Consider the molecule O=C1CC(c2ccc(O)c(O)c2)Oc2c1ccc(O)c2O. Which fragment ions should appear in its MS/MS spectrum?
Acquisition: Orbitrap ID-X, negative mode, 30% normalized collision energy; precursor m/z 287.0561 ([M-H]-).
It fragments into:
135.0443  100 [C8H7O2-], 151.0028  40 [C7H3O4-], 169.0133  36, 287.0551  8 [C15H11O6-], 269.0444  6 [C15H9O5-], 107.0132  3 [C6H3O2-]
